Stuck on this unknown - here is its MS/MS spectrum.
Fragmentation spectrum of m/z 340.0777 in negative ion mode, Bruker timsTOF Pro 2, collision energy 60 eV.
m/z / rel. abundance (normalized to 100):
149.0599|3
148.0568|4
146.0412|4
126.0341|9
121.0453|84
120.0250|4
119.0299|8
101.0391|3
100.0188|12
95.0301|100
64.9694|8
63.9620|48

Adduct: [M-H]-
Formula: C14H16FN3O4S
Rdbe: 8
Groups: amide, sulfonamide, benzene ring, aryl fluoride
Smiles: CN(C)C(=O)CNS(=O)(=O)Cc1cc(-c2ccc(F)cc2)no1
